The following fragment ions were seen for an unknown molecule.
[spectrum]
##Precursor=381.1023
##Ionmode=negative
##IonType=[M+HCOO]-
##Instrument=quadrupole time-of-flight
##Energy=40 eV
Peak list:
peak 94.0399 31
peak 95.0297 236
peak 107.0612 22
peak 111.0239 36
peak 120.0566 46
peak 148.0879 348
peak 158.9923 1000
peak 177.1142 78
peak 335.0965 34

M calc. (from [M+HCOO]-): 381.1023 - 44.9982 = 336.1041 Da
82 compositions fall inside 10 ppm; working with C15H17FN4O2S (-4.5 ppm; RDBE 9).
The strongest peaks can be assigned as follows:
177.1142 C9H13N4-, loss of C7H5FO4S
158.9923 C6H4FO2S-, loss of C10H14N4O2
148.0879 C8H10N3-, loss of C8H8FNO4S
120.0566 C6H6N3-, loss of C10H12FNO4S
95.0297 C6H4F-, loss of C10H14N4O4S
The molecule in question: N-[1-(3-fluorobenzenesulfonyl)piperidin-4-yl]pyridazin-3-amine (C15H17FN4O2S), SMILES O=S(=O)(c1cccc(F)c1)N1CCC(Nc2cccnn2)CC1.
